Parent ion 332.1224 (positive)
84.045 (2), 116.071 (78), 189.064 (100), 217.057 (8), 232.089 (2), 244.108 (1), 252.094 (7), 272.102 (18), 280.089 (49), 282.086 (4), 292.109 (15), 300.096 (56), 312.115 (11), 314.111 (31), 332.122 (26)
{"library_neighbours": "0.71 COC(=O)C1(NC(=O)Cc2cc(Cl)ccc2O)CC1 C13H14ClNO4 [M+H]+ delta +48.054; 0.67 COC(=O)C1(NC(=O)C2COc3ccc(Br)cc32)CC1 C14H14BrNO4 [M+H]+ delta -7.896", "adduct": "[M+H]+", "formula": "C14H16F3N3O3", "neutral_losses": "CH4O (methanol) to 300.096", "rdbe": "7", "groups": "ester; amide; methoxy; pyrazole; trifluoromethyl", "smiles": "C1CC1(NC(=O)C1CCc2[nH]nc(C(F)(F)F)c2C1)C(=O)OC", "instrument": "Bruker timsTOF Pro 2", "collision_energy": "20 eV", "ccs": "165.5"}
